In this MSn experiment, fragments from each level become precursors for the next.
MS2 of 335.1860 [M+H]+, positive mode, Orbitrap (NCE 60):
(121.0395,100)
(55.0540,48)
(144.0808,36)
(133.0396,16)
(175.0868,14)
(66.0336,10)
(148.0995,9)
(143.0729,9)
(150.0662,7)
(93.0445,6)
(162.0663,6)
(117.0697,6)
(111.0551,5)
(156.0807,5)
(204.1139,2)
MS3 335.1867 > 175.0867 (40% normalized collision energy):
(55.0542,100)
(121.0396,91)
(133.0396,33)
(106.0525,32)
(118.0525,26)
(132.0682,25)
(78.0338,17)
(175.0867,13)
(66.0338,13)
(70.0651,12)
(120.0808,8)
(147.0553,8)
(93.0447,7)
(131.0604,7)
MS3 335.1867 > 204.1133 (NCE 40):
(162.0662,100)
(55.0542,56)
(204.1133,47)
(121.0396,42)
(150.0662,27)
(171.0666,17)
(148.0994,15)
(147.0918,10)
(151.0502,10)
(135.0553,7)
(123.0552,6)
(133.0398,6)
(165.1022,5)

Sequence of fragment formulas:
C20H23N4O+ -(C10H12N2)-> C10H11N2O+
C20H23N4O+ -(C9H9N)-> C11H14N3O+
Which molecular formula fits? C20H22N4O
Suggested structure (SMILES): O=C(NCCc1c[nH]c2ccccc12)c1ccc(NCC2CC2)nc1
